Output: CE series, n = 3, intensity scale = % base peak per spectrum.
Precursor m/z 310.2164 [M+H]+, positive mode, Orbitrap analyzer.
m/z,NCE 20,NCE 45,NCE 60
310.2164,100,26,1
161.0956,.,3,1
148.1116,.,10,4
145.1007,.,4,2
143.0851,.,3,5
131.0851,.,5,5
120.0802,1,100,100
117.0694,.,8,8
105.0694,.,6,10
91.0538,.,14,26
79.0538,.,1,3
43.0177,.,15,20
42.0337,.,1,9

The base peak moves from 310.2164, C21H28NO+, at the lowest energy to 120.0802, C8H10N+, at the highest.
Question: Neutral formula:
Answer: C21H27NO
Question: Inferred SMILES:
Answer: CC1C(c2ccccc2)N(C)C(c2ccccc2)C(C)C1(C)O
Question: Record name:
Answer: 1,3,4,5-tetramethyl-2,6-diphenylpiperidin-4-ol
